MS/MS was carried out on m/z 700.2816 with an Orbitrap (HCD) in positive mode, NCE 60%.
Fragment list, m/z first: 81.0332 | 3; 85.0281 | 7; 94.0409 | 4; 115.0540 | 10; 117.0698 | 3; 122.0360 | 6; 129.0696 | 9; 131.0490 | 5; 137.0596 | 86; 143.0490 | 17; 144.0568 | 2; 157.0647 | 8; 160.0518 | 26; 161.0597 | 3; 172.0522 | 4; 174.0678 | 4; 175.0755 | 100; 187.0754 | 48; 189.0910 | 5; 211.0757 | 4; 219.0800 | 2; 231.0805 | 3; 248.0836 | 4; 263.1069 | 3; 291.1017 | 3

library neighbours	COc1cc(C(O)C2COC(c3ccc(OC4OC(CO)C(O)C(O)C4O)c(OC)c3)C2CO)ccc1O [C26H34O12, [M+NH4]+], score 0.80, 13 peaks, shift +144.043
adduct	[M+NH4]+
formula	C32H42O16
rdbe	12
class	Lignans, neolignans and related compounds / Lignan glycosides
np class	Shikimates and Phenylpropanoids / Lignans
groups	alcohol, methoxy, glycoside, benzene ring
name	Pinoresinol diglucoside
smiles	c1(OC)cc(C2OCC3C(c4ccc(OC5OC(CO)C(O)C(O)C5O)c(OC)c4)OCC23)ccc1OC1OC(CO)C(O)C(O)C1O
reported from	Eucommia ulmoides, Sedum sarmentosum, Eleutherococcus senticosus
